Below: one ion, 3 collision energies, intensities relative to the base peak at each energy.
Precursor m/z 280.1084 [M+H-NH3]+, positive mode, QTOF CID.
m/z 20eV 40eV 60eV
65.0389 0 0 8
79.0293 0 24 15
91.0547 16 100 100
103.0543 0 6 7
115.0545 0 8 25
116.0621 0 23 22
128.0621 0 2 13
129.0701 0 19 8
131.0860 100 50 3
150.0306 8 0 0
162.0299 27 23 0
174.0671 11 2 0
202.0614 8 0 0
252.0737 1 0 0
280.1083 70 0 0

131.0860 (C10H11+) rules the low-energy spectrum, and 91.0547 (C7H7+) rules the high-energy one.
Determine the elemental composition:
C16H16N4O2
Which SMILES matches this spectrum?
NC(=O)c1nccnc1C(=O)N1CCC(c2ccccc2)C1
